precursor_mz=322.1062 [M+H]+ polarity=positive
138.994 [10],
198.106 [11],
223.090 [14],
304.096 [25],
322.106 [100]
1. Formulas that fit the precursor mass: C13H24NO2PS2 (+1.0 ppm), C14H16ClN5O2 (-1.0 ppm), C17H17F2NOS (-3.0 ppm), C13H20ClNO6 (+3.1 ppm), C10H22F2NO4PS (+4.4 ppm); 33 CHNOPSFCl formulas within 5 ppm
2. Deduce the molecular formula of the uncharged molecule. C14H16ClN5O2
3. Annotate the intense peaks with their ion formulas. 304.096 C14H15ClN5O+; 138.994 C7H4ClO+
4. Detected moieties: amide, methoxy, benzene ring, aryl chloride
5. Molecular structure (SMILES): COc1nc(CNC(=O)c2ccccc2Cl)nc(N(C)C)n1
6. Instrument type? Orbitrap ID-X
7. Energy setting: NCE 20
